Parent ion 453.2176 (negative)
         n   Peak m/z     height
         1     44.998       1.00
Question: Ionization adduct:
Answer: [M+HCOO]-
Question: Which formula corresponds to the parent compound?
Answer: C20H32N4O3S
Question: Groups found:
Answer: amide; sulfonamide; piperidine; imidazole
Question: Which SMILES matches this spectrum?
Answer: CC(C)n1cnc(S(=O)(=O)N2CCC(C(=O)NCCC3=CCCCC3)CC2)c1
Question: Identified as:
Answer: N-[2-(CYCLOHEX-1-EN-1-YL)ETHYL]-1-{[1-(PROPAN-2-YL)-1H-IMIDAZOL-4-YL]SULFONYL}PIPERIDINE-4-CARBOXAMIDE
Question: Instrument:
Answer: Orbitrap ID-X
Question: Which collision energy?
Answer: 60% (normalized)
